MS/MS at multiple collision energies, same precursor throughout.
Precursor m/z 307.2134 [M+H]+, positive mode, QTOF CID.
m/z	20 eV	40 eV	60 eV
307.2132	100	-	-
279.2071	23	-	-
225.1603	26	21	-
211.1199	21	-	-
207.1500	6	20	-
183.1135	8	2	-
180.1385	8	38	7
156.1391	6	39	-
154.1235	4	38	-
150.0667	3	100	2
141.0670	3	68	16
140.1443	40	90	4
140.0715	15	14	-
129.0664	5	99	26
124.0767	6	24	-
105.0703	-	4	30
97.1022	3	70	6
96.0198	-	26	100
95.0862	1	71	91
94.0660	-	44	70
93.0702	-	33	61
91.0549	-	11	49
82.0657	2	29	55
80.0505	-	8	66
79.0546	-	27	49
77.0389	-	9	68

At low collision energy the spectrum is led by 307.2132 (C16H27N4O2+); at high energy, 96.0198 (C3H2N3O+) takes over.
FRAGMENTS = 211.1199 C9H15N4O2+; 156.1391 C9H18NO+; 154.1235 C9H16NO+; 150.0667 C7H8N3O+; 140.1443 C9H18N+; 140.0715 C7H10NO2+; 124.0767 C7H10NO+; 105.0703 C8H9+
FORMULA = C16H26N4O2
NAME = N-(cyclohexylmethyl)-1-(cyclopropylmethyl)-N-(2-hydroxyethyl)-1H-1,2,3-triazole-4-carboxamide
SMILES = O=C(c1cn(CC2CC2)nn1)N(CCO)CC1CCCCC1
